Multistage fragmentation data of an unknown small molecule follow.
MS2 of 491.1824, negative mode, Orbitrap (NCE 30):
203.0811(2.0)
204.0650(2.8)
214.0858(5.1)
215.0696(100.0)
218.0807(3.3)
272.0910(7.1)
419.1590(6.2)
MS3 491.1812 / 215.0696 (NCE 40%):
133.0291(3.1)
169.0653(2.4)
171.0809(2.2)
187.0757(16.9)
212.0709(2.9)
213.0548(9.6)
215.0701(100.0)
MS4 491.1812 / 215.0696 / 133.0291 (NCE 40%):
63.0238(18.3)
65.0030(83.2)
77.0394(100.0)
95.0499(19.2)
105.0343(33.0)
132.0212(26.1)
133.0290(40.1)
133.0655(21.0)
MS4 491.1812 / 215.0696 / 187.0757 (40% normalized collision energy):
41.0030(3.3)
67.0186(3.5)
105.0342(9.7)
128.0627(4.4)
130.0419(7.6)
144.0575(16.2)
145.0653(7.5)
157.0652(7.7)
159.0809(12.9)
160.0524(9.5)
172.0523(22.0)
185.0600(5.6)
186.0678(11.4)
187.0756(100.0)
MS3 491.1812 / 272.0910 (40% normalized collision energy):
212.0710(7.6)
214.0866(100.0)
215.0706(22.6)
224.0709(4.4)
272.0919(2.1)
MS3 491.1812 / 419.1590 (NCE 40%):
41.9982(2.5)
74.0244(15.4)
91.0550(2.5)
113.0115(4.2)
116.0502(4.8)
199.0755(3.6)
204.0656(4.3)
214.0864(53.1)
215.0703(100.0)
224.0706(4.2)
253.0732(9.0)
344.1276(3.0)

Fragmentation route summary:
C27H27N2O7-, minus C12H13NO3 gives C15H14NO4-
C27H27N2O7-, minus C3H4O2 gives C24H23N2O5-
ADDUCT: [M-H]-
FORMULA: C27H28N2O7
SMILES: Cc1cc(OCC(=O)NC(Cc2ccccc2)C(=O)NCCC(=O)O)c2c3c(c(=O)oc2c1)CCC3
NAME: EiM07-17368
